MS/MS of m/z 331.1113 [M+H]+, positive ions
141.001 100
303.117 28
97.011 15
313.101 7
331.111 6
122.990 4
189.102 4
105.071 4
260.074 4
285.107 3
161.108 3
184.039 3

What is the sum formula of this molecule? C17H18N2O3S
Give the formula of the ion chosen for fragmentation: C17H19N2O3S+
Identify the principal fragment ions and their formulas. 313.101 C17H17N2O2S+, 303.117 C16H19N2O2S+, 141.001 C6H5O2S+, 122.990 C6H3OS+, 97.011 C5H5S+
Which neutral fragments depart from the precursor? H2O (water) to 313.101; CO (carbon monoxide) to 303.117
What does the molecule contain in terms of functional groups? carboxylic acid, lactam, tertiary amine, benzene ring, piperazine, thiophene
What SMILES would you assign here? Cc1cccc(C2C(=O)NCCN2Cc2csc(C(=O)O)c2)c1
Which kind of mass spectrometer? Bruker timsTOF Pro 2
Collision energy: stepped 20/40/60 eV
Collision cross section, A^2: 181.2
